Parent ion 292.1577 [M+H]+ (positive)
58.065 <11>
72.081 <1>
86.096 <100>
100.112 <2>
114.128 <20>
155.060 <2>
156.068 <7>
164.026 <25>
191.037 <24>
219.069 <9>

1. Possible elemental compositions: C16H22ClN3 (+0.7 ppm), C6H20ClF2N9 (+2.1 ppm), C12H23FN3O2P (-2.6 ppm); 10 CHNOPSFCl formulas within 5 ppm
2. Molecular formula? C16H22ClN3
3. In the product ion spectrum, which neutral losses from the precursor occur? C4H11N (diethylamine) to 219.069
4. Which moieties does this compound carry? tertiary amine, benzene ring, pyridine, aryl chloride
5. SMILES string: CCN(CC)CCCNc1ccnc2cc(Cl)ccc12
6. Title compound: AQ-13 free base
7. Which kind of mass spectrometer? Orbitrap ID-X
8. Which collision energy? NCE 60%
